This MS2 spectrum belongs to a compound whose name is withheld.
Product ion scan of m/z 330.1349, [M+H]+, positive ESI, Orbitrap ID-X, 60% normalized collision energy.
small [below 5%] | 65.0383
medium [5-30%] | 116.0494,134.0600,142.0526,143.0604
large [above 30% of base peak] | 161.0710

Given [M+H]+, one obtains M = 330.1349 - 1.0073 = 329.1276 Da.
22 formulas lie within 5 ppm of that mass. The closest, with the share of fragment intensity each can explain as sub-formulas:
C19H15N5O -0.1 ppm, 100%
C11H17ClFN9 -1.0 ppm, 100%
C11H19N7O3S +1.9 ppm, 100%
Parsimony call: C19H15N5O (-0.1 ppm, RDBE 15) beats C11H17ClFN9, which covers the fragments equally but needs more heteroatom kinds.
Product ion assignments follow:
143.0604 C9H7N2+, loss of C10H9N3O
142.0526 C9H6N2+, loss of C10H10N3O
116.0494 C8H6N+, loss of C11H10N4O
Substructures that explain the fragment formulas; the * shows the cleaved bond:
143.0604 *c1cc(-n2cccc2)ccn1
142.0526 *c1cc(-n2cccc2)ccn1
Annotation: c1ccc2c(c1)nc1n2CCN1C(=O)c1cc(-n2cccc2)ccn1, C19H15N5O
